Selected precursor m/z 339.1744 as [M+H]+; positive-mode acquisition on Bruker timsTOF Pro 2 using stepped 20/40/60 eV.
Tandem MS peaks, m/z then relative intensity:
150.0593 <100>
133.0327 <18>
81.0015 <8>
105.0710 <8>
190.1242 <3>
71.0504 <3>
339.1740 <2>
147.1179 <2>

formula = C17H26N2O3S
groups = urea; benzene ring
smiles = Cc1ccc(C(C)(C)CNC(=O)NCC2(S(C)(=O)=O)CC2)cc1
